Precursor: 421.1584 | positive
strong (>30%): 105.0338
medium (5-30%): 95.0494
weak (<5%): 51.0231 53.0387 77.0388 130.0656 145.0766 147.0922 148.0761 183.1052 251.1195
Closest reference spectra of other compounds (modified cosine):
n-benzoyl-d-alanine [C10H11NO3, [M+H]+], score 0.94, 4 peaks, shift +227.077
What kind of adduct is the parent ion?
[M+H]+
What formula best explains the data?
C24H24N2O3S
List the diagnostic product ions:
105.0338 = benzoyl, 77.0388 = phenyl
Give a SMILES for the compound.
c12ccc(NS(=O)(=O)c3cc(C)ccc3C)cc1CCCN2C(=O)c1ccccc1
Annotated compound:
N-(1-benzoyl-1,2,3,4-tetrahydroquinolin-6-yl)-2,5-dimethylbenzene-1-sulfonamide
Instrument:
Orbitrap ID-X
CE:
NCE 60%
